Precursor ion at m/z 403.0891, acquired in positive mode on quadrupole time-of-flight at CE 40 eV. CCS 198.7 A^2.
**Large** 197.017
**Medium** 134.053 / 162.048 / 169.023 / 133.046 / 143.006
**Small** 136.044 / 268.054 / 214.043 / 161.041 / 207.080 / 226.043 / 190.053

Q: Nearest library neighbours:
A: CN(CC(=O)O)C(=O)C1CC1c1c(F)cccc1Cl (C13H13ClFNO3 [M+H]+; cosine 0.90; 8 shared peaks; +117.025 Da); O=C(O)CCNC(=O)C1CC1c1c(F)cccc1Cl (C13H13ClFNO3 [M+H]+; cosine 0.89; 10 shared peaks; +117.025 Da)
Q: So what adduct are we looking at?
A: [M+H]+
Q: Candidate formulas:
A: C17H20ClFN2O4S (+0.5 ppm), C10H17ClF6N6S (-2.5 ppm), C17H13F2N6O2P (+3.1 ppm), C14H21Cl2F5O3 (+7.5 ppm), C22H20ClFO2S (-9.5 ppm); 234 CHNOPSFCl formulas within 10 ppm
Q: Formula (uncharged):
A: C17H20ClFN2O4S
Q: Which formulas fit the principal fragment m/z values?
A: 143.006 C7H5ClF+, 136.044 C4H10NO2S+, 134.053 C9H7F+, 133.046 C9H6F+
Q: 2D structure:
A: O=C(CCNC(=O)C1CC1c1c(F)cccc1Cl)NC1CCS(=O)(=O)C1
